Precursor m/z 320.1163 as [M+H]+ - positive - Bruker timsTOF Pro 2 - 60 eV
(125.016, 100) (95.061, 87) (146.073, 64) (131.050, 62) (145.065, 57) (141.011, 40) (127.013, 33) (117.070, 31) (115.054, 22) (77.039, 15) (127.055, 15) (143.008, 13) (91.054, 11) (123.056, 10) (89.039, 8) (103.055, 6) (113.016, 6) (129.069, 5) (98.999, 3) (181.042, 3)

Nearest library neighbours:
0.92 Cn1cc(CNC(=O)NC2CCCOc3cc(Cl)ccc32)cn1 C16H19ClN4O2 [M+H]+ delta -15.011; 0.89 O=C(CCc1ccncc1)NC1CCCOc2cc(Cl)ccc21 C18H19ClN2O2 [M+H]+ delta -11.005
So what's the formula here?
C16H18ClN3O2
Assigned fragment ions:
145.065 C10H9O+, 141.011 C7H6ClO+, 131.050 C9H7O+, 125.016 C7H6Cl+, 117.070 C9H9+, 115.054 C9H7+, 95.061 C5H7N2+, 77.039 C6H5+
Which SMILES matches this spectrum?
c12cc(Cl)ccc1C(NC(=O)Cc1cc(C)[nH]n1)CCCO2
Compound:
N-(8-chloro-2,3,4,5-tetrahydro-1-benzoxepin-5-yl)-2-(5-methyl-1H-pyrazol-3-yl)acetamide
